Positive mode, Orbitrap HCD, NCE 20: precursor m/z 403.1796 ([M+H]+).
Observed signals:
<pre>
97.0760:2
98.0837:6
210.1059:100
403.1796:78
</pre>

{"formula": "C20H26N4O3S", "fragments": "210.1059 C10H16N3S+, 98.0837 C5H10N2+", "groups": "ester, amide, tertiary amine, benzene ring, piperazine, thiazole", "smiles": "CCOC(=O)c1ccccc1NC(=O)CN1CCN(Cc2csc(C)n2)CC1"}
